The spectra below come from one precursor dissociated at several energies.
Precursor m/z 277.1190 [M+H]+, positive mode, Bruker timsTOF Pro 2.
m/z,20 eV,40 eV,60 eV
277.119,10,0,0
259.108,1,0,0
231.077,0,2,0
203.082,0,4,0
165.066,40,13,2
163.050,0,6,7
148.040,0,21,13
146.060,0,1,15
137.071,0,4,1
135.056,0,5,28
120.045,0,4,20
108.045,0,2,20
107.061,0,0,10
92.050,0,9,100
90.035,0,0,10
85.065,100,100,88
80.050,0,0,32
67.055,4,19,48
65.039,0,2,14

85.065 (C5H9O+) dominates at low energy and 92.050 (C6H6N+) at high energy.
{"formula": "C14H16N2O4", "smiles": "O=C1COc2c(cccc2NC(=O)C2CCCCO2)N1"}
